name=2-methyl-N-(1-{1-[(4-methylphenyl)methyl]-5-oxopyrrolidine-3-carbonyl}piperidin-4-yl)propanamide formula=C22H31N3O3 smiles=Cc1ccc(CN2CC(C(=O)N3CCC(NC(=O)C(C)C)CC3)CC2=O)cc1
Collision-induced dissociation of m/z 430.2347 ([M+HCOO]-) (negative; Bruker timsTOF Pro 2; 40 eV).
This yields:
{81.022, 2} (C4H3NO-);
{84.045, 3} (C4H6NO-);
{140.108, 3} (C8H14NO-);
{160.076, 2} (C10H10NO-);
{167.119, 4} (C9H15N2O-);
{169.134, 64} (C9H17N2O-);
{214.087, 100} (C13H12NO2-);
{235.143, 2} (C13H19N2O2-);
{237.160, 37} (C13H21N2O2-);
{384.226, 9} (C22H30N3O3-)
CCS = 209.5
